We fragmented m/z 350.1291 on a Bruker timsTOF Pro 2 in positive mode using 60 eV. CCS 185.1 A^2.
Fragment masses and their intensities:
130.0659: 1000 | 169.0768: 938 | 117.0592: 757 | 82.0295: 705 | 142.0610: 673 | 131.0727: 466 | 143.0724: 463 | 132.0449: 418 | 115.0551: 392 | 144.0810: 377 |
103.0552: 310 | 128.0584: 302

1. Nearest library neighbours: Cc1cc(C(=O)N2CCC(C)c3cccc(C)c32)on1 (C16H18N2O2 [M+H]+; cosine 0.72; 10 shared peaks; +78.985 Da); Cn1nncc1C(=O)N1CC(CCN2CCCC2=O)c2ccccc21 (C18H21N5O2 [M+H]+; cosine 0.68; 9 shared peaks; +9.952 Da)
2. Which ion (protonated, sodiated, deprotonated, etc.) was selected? [M+H]+
3. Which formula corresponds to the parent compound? C15H19N5O3S
4. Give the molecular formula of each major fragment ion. 130.0659 C9H8N+, 115.0551 C9H7+, 82.0295 C4H4NO+
5. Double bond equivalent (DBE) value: 9
6. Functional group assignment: amide; sulfonamide; benzene ring
7. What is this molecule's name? N,N-dimethyl-1-(1-methyl-1H-1,2,3-triazole-5-carbonyl)-1,2,3,4-tetrahydroquinoline-6-sulfonamide
8. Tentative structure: CN(C)S(=O)(=O)c1ccc2c(c1)CCCN2C(=O)c1cnnn1C
